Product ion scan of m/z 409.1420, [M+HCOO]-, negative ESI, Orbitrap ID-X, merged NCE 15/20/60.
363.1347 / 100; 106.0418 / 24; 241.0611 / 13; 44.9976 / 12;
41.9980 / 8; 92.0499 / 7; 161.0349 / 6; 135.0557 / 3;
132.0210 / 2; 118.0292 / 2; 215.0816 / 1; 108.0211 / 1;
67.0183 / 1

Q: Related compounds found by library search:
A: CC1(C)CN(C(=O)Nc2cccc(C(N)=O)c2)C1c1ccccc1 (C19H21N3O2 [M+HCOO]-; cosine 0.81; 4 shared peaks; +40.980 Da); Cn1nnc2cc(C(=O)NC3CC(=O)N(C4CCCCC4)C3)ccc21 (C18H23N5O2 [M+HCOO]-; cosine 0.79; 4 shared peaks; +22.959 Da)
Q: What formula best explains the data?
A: C21H20N2O4
Q: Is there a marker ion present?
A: 41.9980 = cyanate
Q: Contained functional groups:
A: amide; methoxy; benzene ring; furan
Q: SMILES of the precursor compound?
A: COc1ccc(CC(=O)Nc2cccc(C(=O)NCc3ccco3)c2)cc1
